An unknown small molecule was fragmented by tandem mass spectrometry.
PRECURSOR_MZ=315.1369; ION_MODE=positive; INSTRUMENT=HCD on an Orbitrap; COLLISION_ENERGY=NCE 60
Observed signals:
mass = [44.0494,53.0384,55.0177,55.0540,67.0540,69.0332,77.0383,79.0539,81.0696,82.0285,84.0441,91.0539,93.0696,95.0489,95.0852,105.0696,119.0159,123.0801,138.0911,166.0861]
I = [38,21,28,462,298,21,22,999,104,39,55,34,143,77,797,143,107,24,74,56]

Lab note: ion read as [M+H]+, so M = 315.1369 - 1.0073 = 314.1296 Da.
Taking C14H22N2O4S from the 24 candidates at 5 ppm (-1.3 ppm error, RDBE 5).
Top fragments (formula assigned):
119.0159 C4H7O2S+, loss of C10H16N2O2
105.0696 C8H9+, loss of C6H14N2O4S
95.0852 C7H11+, loss of C7H12N2O4S
93.0696 C7H9+, loss of C7H14N2O4S
79.0539 C6H7+, loss of C8H16N2O4S
67.0540 C5H7+, loss of C9H16N2O4S
55.0540 C4H7+, loss of C10H16N2O4S
The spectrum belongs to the C14H22N2O4S compound CN(C(=O)N1CC2C3CCC(O3)C2C1)C1CCS(=O)(=O)C1.
